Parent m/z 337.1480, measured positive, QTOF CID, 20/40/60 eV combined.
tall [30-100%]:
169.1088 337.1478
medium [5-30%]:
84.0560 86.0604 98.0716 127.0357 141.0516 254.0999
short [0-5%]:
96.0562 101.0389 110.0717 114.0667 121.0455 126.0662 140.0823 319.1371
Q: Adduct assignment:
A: [M+H]+
Q: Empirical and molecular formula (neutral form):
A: C16H18F2N4O2
Q: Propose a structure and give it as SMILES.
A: c1c(F)ccc(CCC(=O)N2CCOC(c3nncn3C)C2)c1F
